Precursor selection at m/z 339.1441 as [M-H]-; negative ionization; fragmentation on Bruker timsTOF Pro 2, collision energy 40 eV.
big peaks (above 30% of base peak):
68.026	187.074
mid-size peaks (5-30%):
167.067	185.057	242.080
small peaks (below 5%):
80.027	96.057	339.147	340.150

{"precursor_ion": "C16H18F3N4O-", "fragments": "242.080 C12H11F3NO-, 187.074 C10H10F3-, 185.057 C10H8F3-, 167.067 C10H9F2-, 96.057 C4H6N3-, 68.026 C2H2N3-", "formula": "C16H19F3N4O", "groups": "amide; benzene ring; trifluoromethyl", "smiles": "CC(C)(CNC(=O)C(C)n1cncn1)c1cccc(C(F)(F)F)c1"}
